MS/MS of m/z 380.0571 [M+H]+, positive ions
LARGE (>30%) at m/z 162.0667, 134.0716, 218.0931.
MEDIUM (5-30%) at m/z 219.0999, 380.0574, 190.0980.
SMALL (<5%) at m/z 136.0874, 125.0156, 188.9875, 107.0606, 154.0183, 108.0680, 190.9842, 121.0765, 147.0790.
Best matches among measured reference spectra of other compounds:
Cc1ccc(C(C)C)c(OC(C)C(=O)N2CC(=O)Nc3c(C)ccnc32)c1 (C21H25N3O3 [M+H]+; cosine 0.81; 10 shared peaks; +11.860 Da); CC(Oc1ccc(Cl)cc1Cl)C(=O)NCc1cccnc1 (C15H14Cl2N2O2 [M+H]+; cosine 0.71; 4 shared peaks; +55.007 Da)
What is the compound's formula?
C17H15Cl2N3O3
Main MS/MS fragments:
218.0931 C11H12N3O2+; 190.0980 C10H12N3O+; 162.0667 C8H8N3O+; 136.0874 C7H10N3+; 134.0716 C7H8N3+
Calculate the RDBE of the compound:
11
Functional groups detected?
amide; lactam; benzene ring; pyridine; aryl chloride
What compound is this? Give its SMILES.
Cc1ccnc2c1NC(=O)CN2C(=O)C(C)Oc1cccc(Cl)c1Cl
Instrument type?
Bruker timsTOF Pro 2
Which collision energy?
stepped 20/40/60 eV
Collision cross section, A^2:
183.3
